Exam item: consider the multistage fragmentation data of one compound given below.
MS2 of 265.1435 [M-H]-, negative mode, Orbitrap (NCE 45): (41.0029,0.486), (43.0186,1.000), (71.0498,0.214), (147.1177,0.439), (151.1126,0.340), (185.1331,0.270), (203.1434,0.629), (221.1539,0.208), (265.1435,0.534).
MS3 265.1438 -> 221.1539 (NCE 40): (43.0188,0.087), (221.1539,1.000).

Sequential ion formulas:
C15H21O4- -(CO2)-> C14H21O2-
What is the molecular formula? C15H22O4. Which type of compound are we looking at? Organoheterocyclic compounds > Oxanes. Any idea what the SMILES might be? CC1CC2OC13CCC(O)C3(C)CC2C(=C)C(=O)O.
